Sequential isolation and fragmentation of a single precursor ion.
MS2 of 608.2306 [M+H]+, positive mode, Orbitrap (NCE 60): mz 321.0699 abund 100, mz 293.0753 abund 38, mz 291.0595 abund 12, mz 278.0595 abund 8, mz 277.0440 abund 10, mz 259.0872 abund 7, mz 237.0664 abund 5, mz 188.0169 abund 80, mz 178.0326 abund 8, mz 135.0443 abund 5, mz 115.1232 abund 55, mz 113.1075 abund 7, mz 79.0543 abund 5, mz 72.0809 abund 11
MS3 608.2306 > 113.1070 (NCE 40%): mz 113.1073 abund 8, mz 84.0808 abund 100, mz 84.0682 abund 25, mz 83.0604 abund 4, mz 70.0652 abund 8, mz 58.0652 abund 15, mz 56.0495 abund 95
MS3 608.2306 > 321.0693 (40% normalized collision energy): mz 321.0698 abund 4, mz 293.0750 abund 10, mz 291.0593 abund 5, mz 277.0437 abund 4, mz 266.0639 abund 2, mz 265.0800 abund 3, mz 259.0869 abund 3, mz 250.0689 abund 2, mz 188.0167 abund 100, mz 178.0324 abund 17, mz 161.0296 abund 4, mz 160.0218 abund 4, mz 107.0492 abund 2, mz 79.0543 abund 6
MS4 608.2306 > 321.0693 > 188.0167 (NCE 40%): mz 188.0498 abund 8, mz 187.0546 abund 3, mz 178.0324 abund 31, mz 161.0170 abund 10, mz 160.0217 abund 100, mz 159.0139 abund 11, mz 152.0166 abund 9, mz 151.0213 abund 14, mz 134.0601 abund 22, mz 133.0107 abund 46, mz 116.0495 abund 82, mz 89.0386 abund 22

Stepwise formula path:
C32H33F3N5O2S+ -(C26H20F3N3O2S)-> C6H13N2+
C32H33F3N5O2S+ -(C14H20F3N3)-> C18H13N2O2S+ -(C8H7NO)-> C10H6NOS+
1. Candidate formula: C32H32F3N5O2S
2. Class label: Benzenoids > Benzene and substituted derivatives > Anilides
3. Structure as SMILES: CCN1CCN(Cc2ccc(NC(=O)c3ccc(C)c(NC(=O)c4cncc(-c5cccs5)c4)c3)cc2C(F)(F)F)CC1
4. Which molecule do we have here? ALW-II-41-27
